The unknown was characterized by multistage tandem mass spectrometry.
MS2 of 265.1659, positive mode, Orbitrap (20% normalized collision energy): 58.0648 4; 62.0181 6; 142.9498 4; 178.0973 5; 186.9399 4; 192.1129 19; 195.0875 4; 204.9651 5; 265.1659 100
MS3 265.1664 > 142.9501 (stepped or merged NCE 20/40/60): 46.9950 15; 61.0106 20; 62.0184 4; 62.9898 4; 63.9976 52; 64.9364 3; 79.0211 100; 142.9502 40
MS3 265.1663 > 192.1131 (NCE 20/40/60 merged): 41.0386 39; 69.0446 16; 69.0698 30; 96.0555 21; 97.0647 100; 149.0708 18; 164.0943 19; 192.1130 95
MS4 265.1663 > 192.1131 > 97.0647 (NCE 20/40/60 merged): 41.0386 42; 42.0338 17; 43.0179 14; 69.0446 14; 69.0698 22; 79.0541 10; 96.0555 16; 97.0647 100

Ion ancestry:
C13H21N4O2+ -(C3H7NO)-> C10H14N3O+ -(C4H5N3)-> C6H9O+
1. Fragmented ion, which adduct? [M+H]+
2. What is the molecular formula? C13H20N4O2
3. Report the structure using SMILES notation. CN(C)C(=O)Cn1cc(NC(=O)C2CC2(C)C)cn1
